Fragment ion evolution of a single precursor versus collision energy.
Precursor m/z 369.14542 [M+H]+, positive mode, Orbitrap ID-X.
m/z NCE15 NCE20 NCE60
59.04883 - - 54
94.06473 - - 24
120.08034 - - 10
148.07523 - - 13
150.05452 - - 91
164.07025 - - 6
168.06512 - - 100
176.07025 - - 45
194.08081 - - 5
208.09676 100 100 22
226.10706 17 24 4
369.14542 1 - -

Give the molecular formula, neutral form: C20H20N2O5. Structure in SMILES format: COCCn1c(C)cc(C)c(C(=O)Nc2ccc3occc(=O)c3c2)c1=O.
